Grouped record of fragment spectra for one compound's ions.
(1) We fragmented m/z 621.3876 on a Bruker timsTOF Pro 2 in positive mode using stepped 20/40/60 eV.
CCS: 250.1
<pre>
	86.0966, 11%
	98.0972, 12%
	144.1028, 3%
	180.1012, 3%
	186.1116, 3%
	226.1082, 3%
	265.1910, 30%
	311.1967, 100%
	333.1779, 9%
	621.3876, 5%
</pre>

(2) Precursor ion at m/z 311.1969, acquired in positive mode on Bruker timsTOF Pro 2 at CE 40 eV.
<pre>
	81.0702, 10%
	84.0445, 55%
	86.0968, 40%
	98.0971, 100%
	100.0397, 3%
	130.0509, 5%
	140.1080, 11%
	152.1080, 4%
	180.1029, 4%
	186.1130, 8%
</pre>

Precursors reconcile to 310.1902 from 621.3876 as [2M+H]+; 310.1896 from 311.1969 as [M+H]+.
Which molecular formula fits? C16H26N2O4. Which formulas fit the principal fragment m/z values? from the [M+H]+ precursor, 140.1080 C8H14NO+; 98.0971 C6H12N+; 86.0968 C5H12N+; 84.0445 C4H6NO+; 81.0702 C6H9+. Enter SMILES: CC(C)CN1CC(C(=O)NC2(C(=O)O)CCCCC2)CC1=O.
